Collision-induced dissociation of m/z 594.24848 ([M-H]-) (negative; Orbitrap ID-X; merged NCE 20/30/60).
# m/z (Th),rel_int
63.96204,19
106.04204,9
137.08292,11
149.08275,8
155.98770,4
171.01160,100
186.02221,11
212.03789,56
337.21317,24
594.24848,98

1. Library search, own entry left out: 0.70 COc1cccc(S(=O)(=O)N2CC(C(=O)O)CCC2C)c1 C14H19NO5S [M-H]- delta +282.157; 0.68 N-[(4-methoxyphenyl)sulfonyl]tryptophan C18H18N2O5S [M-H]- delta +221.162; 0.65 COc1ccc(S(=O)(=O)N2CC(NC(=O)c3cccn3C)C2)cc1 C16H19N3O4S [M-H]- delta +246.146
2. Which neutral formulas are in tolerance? C37H38FNO3S (+0.2 ppm), C31H34N9O2P (-2.6 ppm), C25H46F4NO4PS2 (+2.6 ppm), C29H37N7O5S (-3.2 ppm), C24H42F4NO9P (+4.1 ppm); 231 CHNOPSFCl formulas within 5 ppm
3. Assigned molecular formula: C29H37N7O5S
4. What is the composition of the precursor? C29H36N7O5S-
5. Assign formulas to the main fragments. 212.03789 C9H10NO3S-, 186.02221 C7H8NO3S-, 171.01160 C7H7O3S-, 137.08292 C6H9N4-, 63.96204 O2S-
6. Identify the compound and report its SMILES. COc1ccc(S(=O)(=O)NC(CNc2nc(C)nc(N3CCC(c4ccc5c(n4)NCCC5)CC3)c2C)C(=O)O)cc1
